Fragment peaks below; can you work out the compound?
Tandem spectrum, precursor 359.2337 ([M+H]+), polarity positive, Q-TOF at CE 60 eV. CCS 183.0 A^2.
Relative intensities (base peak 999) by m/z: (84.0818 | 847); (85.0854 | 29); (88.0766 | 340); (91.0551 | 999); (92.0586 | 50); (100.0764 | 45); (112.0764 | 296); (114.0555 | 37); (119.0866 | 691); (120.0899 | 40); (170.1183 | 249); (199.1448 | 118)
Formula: C21H30N2O3
Smiles: CC(C)(CC(=O)N1CCCC(C(=O)N2CCOCC2)C1)c1ccccc1
